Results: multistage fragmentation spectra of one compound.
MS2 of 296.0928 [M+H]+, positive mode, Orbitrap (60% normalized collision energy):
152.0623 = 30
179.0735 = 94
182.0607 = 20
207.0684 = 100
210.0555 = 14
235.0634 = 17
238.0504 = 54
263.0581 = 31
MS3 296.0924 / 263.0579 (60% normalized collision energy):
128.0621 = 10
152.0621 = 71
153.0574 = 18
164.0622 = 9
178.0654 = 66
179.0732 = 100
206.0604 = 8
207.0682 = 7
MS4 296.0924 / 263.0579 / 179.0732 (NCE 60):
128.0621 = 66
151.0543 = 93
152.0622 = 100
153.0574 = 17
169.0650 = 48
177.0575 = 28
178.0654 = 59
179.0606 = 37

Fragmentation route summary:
C17H14NO4+, minus CH5O gives C16H9NO3+
Proposed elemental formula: C17H13NO4. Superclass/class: Alkaloids and derivatives > Aristolactams. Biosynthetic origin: Alkaloids > Tyrosine alkaloids. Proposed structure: COc1c(OC)c(O)c2c3c(cc4ccccc42)NC(=O)c13. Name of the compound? Piperolactam D. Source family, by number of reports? Piperaceae.
